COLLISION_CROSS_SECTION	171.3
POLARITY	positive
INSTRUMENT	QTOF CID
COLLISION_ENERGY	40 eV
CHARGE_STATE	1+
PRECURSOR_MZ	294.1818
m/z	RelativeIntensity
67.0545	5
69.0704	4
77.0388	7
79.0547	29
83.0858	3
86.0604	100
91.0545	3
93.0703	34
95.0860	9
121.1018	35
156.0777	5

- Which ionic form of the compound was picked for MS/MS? [M+H]+
- Suggest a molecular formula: C15H23N3O3
- Identity: 3-cyclohexyl-1-[3-(1,2,4-oxadiazol-3-yl)morpholin-4-yl]propan-1-one
- What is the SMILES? O=C(CCC1CCCCC1)N1CCOCC1c1ncon1
